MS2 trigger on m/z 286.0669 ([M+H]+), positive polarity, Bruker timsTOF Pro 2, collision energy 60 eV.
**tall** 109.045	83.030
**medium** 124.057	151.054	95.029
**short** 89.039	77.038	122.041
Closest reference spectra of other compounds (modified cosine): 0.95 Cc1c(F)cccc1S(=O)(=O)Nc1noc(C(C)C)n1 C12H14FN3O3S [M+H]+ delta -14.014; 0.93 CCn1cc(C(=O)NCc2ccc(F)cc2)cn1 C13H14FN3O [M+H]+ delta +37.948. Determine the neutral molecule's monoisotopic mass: 285.0583. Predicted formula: C11H12FN3O3S. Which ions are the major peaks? 109.045 C7H6F+; 95.029 C6H4F+. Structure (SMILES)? C(C)c1nc(NS(=O)(=O)c2cccc(F)c2C)no1.
